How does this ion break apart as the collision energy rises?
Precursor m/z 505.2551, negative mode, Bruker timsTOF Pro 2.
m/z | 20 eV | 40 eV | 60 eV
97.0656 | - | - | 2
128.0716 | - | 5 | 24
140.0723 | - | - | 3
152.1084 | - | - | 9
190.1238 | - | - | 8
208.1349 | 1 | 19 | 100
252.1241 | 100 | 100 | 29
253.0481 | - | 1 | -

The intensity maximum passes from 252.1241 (C13H18NO4-) at low energy to 208.1349 (C12H18NO2-) at high energy.
Adduct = [2M-H]-
Formula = C13H19NO4
Smiles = O=C(O)C1CCCN(C(=O)C2CC3CCC2O3)C1
